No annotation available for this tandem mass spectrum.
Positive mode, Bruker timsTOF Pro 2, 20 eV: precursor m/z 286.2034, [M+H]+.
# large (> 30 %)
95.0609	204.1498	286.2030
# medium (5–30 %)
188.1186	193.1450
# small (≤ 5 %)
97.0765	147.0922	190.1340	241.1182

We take [M+H]+, so the intact neutral weighs 286.2034 - 1.0073 = 285.1961 Da.
6 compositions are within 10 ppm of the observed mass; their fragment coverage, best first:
C16H23N5 +2.7 ppm, 99%
C13H24FN5O -1.3 ppm, 44%
C13H27N5S -9.1 ppm, 44%
C15H28ClN3 -3.7 ppm, 41%
C15H27NO4 +7.4 ppm, 0%
Top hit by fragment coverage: C16H23N5 [+2.7 ppm, RDBE 8]
Working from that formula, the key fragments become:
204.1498 C12H18N3+, loss of C4H6N2
193.1450 C10H17N4+, loss of C6H7N
190.1340 C11H16N3+, loss of C5H8N2
188.1186 C11H14N3+, loss of C5H10N2
95.0609 C5H7N2+, loss of C11H17N3
Cleaved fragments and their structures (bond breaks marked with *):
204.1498 *CN1CCN(Cc2cccnc2)CC1C
193.1450 *N1CCN(Cc2nccn2C)C(C)C1
190.1340 *N1CCN(Cc2cccnc2)CC1C
188.1186 *N1CCN(Cc2cccnc2)CC1C
Match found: C16H23N5 / CC1CN(Cc2cccnc2)CCN1Cc1nccn1C
